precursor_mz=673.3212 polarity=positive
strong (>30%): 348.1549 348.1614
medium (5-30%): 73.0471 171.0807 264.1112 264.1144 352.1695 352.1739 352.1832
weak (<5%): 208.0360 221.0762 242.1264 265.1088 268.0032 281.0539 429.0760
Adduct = [2M+Na]+
Formula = C16H19N7O
Precursor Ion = C32H38N14NaO2+
Fragments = 348.1549 C16H19N7NaO+; 264.1112 C14H15N3NaO+
Groups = amide, benzene ring, pyrazole
Smiles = CC(NC(=O)c1ccn(CCc2ccccc2)n1)c1nnnn1C
Instrument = Bruker timsTOF Pro 2
Collision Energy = stepped 20/40/60 eV
Ccs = 253.0
